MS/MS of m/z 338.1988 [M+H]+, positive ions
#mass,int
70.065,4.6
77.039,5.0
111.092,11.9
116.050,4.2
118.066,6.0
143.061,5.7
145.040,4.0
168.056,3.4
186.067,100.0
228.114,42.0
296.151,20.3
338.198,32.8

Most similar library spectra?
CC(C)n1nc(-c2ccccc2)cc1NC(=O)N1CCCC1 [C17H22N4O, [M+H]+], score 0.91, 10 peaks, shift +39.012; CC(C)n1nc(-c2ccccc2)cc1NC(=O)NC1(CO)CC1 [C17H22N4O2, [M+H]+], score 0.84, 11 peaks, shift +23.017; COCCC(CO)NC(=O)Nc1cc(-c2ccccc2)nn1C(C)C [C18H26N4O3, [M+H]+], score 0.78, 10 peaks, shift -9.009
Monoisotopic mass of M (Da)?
337.1903
Q: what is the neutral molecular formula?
C19H23N5O
Is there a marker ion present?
77.039 = phenyl
Suggested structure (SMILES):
CC(C)n1nc(-c2ccccc2)cc1NC(=O)N(CCC#N)C1CC1
Instrument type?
Bruker timsTOF Pro 2
Collision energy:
stepped 20/40/60 eV
CCS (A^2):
186.1
